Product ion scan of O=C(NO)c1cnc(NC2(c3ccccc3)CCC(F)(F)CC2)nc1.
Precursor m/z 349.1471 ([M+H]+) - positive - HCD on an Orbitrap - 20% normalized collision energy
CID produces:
- ≤ 5 %: 91.0541	349.1480
- 5–30 %: 195.0982
- > 30 %: 155.0562
